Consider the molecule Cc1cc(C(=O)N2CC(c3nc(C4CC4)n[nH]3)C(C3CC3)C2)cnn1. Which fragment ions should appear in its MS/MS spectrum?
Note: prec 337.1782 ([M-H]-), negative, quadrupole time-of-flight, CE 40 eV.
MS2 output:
93.046:15 108.055:3 121.064:15 134.062:5 134.072:4 148.050:4 148.088:6 171.079:4 172.087:5 186.105:10 188.120:100 200.119:6 215.132:8 215.143:4 337.178:6
